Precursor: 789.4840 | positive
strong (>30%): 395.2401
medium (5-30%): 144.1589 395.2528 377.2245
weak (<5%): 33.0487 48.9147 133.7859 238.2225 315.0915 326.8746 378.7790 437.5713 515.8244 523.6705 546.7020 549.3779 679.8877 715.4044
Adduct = [2M+H]+
Formula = C23H30N4O2
Precursor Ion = C46H61N8O4+
Name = N-(2-amino-1-cyclohexylethyl)-3-phenyl-2-[(pyridin-3-yl)formamido]propanamide
Smiles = NCC(NC(=O)C(Cc1ccccc1)NC(=O)c1cccnc1)C1CCCCC1
Instrument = Bruker timsTOF Pro 2
Collision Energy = 40 eV
Ccs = 288.3
